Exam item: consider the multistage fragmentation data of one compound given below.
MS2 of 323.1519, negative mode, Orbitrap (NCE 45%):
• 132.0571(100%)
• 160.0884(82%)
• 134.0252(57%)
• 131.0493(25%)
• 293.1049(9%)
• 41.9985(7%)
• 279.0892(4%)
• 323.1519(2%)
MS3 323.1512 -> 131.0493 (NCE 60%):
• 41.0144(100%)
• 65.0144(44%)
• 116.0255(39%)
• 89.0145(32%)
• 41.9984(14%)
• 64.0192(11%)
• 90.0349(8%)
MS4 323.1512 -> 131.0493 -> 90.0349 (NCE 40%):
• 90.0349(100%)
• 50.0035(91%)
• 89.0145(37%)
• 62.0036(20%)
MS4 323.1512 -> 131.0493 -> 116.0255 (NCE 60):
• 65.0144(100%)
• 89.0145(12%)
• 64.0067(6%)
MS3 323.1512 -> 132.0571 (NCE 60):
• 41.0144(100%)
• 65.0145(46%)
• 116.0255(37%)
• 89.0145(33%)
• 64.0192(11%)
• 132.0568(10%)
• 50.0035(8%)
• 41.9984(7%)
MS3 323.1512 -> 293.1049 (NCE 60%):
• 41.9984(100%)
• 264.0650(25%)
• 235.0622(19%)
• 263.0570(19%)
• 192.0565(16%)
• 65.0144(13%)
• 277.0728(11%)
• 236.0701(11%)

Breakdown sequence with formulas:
C18H19N4O2- -(C11H13NO2)-> C7H6N3-
C18H19N4O2- -(C2H6)-> C16H13N4O2-
Q: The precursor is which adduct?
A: [M-H]-
Q: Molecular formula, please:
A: C18H20N4O2
Q: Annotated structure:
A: CCOc1cccc(NC(=O)c2cc3cnn(CC)c3nc2C)c1
